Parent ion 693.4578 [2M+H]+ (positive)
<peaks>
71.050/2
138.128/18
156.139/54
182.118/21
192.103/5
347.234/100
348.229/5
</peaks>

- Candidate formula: C20H30N2O3
- What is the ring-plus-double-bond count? 7
- Structure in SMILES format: CCOc1ccccc1CCNC(=O)N1CCC(C2CCCO2)CC1
- Identify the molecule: N-[2-(2-ethoxyphenyl)ethyl]-4-(oxolan-2-yl)piperidine-1-carboxamide
- Instrument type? Bruker timsTOF Pro 2
- CE: 20/40/60 eV combined
- CCS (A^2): 269.5
